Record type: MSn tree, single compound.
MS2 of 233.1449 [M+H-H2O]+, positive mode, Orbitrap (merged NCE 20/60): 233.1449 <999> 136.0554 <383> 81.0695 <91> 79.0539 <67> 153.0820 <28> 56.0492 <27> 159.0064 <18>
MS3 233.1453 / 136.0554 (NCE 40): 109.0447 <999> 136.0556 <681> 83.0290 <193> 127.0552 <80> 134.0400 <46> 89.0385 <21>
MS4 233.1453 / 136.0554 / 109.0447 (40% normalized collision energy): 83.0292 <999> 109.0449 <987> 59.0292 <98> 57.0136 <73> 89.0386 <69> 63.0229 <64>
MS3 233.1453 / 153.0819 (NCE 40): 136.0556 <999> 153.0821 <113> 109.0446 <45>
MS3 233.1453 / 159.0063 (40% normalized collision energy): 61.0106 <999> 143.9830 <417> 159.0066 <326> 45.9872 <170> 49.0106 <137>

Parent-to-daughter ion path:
C14H18FN2+, minus C6H11N gives C8H7FN+, minus CHN gives C7H6F+
formula: C14H19FN2O
smiles: Cc1cc(F)cc(C(=O)NC2CCCC2CN)c1
